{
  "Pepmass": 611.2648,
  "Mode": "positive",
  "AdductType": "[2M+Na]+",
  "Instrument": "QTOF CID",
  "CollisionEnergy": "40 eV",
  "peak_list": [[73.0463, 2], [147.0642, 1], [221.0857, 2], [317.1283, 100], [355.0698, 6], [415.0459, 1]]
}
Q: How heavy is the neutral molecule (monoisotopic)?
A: 294.1380
Q: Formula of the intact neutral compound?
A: C15H19FN2O3
Q: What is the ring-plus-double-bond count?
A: 7
Q: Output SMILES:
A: COC(=O)Nc1cc(NC(=O)C2(C)CCCC2)ccc1F
